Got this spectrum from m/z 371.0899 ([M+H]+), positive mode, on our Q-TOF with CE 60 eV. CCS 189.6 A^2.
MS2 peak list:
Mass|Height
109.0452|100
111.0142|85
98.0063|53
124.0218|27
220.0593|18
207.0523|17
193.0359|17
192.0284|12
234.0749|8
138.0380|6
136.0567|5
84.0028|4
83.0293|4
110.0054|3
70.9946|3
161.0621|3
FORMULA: C16H19FN2O3S2
SMILES: CCS(=O)(=O)CC(C)NC(=O)c1cnc(Cc2ccc(F)cc2)s1
